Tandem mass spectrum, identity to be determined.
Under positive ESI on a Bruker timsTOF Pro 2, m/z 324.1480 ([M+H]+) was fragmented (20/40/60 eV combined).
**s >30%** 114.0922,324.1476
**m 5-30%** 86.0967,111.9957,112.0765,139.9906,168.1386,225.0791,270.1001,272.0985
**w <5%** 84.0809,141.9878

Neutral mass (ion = [M+H]+): 324.1480 - 1.0073 = 323.1407 Da.
Accurate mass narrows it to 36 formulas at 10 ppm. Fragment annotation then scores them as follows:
C16H22ClN3O2 +2.1 ppm, 92%
C15H22N3O3P +2.6 ppm, 92%
C9H19ClFN9O +6.8 ppm, 85%
C17H17N5O2 +7.7 ppm, 77%
Fragment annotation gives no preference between C16H22ClN3O2 and C15H22N3O3P; C16H22ClN3O2 is the formula (+2.1 ppm, RDBE 7).
Peak-by-peak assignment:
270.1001 C12H17ClN3O2+, loss of C4H6
225.0791 C11H14ClN2O+, loss of C5H9NO
168.1386 C10H18NO+, loss of C6H5ClN2O
139.9906 C6H3ClNO+, loss of C10H20N2O
114.0922 C6H12NO+, loss of C10H11ClN2O
112.0765 C6H10NO+, loss of C10H13ClN2O
111.9957 C5H3ClN+, loss of C11H20N2O2
86.0967 C5H12N+, loss of C11H11ClN2O2
84.0809 C5H10N+, loss of C11H13ClN2O2
Interpreted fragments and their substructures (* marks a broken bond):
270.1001 *N(CC1CN(C)CCO1)C(=O)c1cncc(Cl)c1
225.0791 *CN(CC1CC1)C(=O)c1cncc(Cl)c1
139.9906 *C(=O)c1cncc(Cl)c1
114.0922 *CC1CN(C)CCO1
Output: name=5-chloro-N-(cyclopropylmethyl)-N-[(4-methylmorpholin-2-yl)methyl]pyridine-3-carboxamide; formula=C16H22ClN3O2; smiles=CN1CCOC(CN(CC2CC2)C(=O)c2cncc(Cl)c2)C1
